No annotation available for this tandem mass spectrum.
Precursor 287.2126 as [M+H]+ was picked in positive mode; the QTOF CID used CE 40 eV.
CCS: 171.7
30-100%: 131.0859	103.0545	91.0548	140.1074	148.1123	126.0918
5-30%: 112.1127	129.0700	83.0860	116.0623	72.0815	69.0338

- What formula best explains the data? C18H26N2O
- Predicted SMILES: CCC1C(C(=O)NCC2(c3ccccc3)CC2)CCN1C
